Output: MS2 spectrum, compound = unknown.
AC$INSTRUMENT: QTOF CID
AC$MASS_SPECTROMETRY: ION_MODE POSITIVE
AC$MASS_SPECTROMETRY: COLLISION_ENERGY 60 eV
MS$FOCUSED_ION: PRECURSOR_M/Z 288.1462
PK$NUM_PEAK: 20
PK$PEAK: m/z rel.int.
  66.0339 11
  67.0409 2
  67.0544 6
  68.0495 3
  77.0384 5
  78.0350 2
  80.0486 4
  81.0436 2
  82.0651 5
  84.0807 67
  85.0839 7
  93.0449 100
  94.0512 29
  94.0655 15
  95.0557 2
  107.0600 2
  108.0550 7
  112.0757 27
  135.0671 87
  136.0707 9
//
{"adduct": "[M+H]+", "formula": "C14H17N5O2", "smiles": "CC(=O)N1CCC(C(=O)Nc2nnc3ccccn23)CC1"}
